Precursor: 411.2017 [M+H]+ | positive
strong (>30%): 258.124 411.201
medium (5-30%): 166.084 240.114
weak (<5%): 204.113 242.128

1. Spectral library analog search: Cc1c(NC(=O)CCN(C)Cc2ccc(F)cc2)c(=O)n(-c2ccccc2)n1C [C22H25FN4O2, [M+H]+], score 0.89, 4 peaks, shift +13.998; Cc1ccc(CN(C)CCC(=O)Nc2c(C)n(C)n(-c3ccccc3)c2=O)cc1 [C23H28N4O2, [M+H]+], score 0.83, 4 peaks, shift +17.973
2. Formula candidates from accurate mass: C17H35ClN4OS2 (+0.8 ppm), C20H25F3N4O2 (+3.6 ppm), C16H32FN4O3PS (+6.7 ppm), C12H27ClN10O4 (+9.5 ppm); 104 CHNOPSFCl formulas within 10 ppm
3. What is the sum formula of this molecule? C20H25F3N4O2
4. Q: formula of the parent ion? C20H26F3N4O2+
5. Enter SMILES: Cc1c(NC(=O)CCN2CCCC(C(F)(F)F)C2)c(=O)n(-c2ccccc2)n1C
6. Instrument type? Bruker timsTOF Pro 2
7. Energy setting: 20 eV
8. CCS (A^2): 188.8
